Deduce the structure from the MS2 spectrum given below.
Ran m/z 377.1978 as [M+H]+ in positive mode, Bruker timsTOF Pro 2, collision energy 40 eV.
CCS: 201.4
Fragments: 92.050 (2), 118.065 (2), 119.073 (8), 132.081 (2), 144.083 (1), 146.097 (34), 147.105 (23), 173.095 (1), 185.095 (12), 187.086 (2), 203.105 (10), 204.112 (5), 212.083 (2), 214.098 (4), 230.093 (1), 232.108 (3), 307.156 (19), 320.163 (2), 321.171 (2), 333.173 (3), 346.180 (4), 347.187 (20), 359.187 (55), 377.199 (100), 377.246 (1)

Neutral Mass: 376.1899
Precursor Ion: C22H25N4O2+
Fragments: 359.187 C22H23N4O+; 347.187 C21H23N4O+; 346.180 C21H22N4O+; 307.156 C18H19N4O+; 204.112 C11H14N3O+; 147.105 C10H13N+; 146.097 C10H12N+; 119.073 C8H9N+
Neutral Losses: H2O (water) to 359.187, CH2O (formaldehyde) to 347.187
Formula: C22H24N4O2
Rdbe: 13
Groups: amide, benzene ring, pyridine, imidazole
Smiles: O=C(Nc1ccc2[nH]c(C3CCCO3)nc2c1)C1(c2cccnc2)CCCC1
